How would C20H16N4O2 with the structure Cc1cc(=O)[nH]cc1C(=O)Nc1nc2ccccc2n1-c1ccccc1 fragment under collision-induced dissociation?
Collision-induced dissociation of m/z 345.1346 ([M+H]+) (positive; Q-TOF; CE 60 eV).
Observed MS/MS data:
ion at 80.050, 219 [C5H6N+]; ion at 107.061, 128 [C6H7N2+]; ion at 108.045, 103 [C6H6NO+]; ion at 133.064, 113; ion at 136.040, 560 [C7H6NO2+]; ion at 167.074, 120; ion at 168.081, 114; ion at 210.103, 1000 [C13H12N3+]
